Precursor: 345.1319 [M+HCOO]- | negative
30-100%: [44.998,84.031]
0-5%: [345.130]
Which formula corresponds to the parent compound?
C14H16N6O2
Precursor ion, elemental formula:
C15H17N6O4-
Annotation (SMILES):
CC(O)c1ccc(-c2ccc(CNn3nnnc3N)o2)cc1
Which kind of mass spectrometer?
Orbitrap ID-X
Energy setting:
NCE 15%
